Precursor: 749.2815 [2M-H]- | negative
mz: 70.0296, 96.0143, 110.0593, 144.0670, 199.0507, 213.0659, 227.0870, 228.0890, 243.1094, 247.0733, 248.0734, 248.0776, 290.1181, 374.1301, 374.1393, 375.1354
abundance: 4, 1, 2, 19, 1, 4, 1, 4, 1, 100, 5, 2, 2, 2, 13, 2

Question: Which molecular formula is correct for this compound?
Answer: C18H21N3O6
Question: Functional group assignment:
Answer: carboxylic acid; amide; methoxy; benzene ring; morpholine
Question: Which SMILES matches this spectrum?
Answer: COc1ccc(-c2noc(CCC(=O)N3CCOC(CC(=O)O)C3)n2)cc1
Question: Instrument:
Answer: Bruker timsTOF Pro 2
Question: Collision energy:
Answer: 60 eV
Question: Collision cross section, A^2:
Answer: 249.3
